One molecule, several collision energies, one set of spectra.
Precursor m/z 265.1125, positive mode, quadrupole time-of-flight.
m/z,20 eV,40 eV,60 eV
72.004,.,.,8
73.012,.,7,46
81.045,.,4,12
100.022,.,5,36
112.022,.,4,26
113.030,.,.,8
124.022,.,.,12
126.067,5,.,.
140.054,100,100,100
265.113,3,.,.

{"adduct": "[M+H]+", "formula": "C12H16N4OS", "smiles": "Cc1csc(C(C)(C)NC(=O)Cn2cccn2)n1"}
